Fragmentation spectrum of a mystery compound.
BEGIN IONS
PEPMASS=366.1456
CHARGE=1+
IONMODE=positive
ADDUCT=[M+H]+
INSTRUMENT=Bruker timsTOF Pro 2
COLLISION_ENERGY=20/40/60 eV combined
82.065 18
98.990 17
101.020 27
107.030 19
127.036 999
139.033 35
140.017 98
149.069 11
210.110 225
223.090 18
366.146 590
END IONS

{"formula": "C18H21F2N3OS", "rdbe": "9", "smiles": "Cc1nc(C(=O)NC2CCN(Cc3ccc(F)c(F)c3)CC2)c(C)s1"}
